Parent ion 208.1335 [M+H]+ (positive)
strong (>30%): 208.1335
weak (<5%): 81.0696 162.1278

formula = C12H17NO2
class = Organoheterocyclic compounds > Pyridines and derivatives > Hydropyridines
smiles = Cc1cc(C2CCCCC2)n(O)c(=O)c1
name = Ciclopirox
instrument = Orbitrap ID-X
collision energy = NCE 20%
